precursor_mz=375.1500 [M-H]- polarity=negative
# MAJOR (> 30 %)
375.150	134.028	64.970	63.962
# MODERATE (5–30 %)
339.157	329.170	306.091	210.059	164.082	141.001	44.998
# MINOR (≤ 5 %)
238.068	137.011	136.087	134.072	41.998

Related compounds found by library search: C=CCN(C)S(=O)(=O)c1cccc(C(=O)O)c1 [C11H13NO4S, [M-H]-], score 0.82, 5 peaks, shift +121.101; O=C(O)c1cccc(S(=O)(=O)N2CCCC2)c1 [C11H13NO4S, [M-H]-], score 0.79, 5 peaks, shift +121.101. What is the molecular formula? C18H24N4O3S. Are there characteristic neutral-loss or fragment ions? 41.998 = cyanate. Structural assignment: Cn1cc(CCCNC(=O)c2cccc(S(=O)(=O)N3CCCC3)c2)cn1. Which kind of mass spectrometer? Orbitrap ID-X. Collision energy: stepped or merged NCE 20/30/60.
